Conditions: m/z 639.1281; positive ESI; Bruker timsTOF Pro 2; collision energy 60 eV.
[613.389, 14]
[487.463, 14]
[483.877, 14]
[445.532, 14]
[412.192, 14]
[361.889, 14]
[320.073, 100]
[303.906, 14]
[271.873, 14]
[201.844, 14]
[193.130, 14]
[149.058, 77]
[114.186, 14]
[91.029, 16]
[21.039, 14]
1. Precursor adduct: [2M+H]+
2. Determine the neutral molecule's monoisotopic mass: 319.0611
3. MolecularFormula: C16H14ClNO4
4. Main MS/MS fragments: 149.058 C9H9O2+
5. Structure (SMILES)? COCc1cccc(C(=O)Nc2ccc(C(=O)O)c(Cl)c2)c1
